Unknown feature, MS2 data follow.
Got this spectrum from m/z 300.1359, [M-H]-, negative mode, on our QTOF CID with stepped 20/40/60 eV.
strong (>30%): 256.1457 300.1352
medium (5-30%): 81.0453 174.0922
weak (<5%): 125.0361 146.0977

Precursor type [M-H]-; M(neutral) = 300.1359 + 1.0073 = 301.1432 Da.
Within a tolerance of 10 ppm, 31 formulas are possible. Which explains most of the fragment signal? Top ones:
C16H19N3O3 +1.8 ppm, 100%
C13H20FN3O4 -2.0 ppm, 100%
C10H20N7O2P +5.2 ppm, 100%
C9H16FN9O2 +6.9 ppm, 100%
Tie-break: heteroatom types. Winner C16H19N3O3 (+1.8 ppm, RDBE 9); runner-up C13H20FN3O4 needs more element kinds.
Fragments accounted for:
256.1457 C15H18N3O-, loss of carbon dioxide (CO2)
174.0922 C11H12NO-, loss of C5H6N2O2
81.0453 C4H5N2-, loss of C12H13NO3
Fragments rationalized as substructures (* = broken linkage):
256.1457 *c1cnn(C)c1C(=O)NC(C)c1cc(C)cc(C)c1
174.0922 *C(=O)NC(C)c1cc(C)cc(C)c1
81.0453 *c1cnn(C)c1*
The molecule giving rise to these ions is Cc1cc(C)cc(C(C)NC(=O)c2c(C(=O)O)cnn2C)c1 (C16H19N3O3).
